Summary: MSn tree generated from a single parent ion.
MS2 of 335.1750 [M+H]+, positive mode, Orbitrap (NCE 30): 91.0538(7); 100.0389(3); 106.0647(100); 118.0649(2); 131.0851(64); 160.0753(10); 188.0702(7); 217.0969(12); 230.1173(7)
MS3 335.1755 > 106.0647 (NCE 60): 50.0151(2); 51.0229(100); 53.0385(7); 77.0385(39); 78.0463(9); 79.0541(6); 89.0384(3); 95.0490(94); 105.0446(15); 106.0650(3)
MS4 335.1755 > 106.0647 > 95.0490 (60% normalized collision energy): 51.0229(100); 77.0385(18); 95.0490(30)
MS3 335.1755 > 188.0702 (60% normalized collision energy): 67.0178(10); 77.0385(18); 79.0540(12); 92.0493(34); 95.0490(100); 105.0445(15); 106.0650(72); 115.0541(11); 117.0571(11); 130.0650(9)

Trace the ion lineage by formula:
C21H23N2O2+ -(C14H15NO2)-> C7H8N+
C21H23N2O2+ -(C10H13N)-> C11H10NO2+
Question: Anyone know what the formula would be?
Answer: C21H22N2O2
Question: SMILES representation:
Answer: O=C(NCC1CC1c1ccccc1)C1CC(=O)N(c2ccccc2)C1
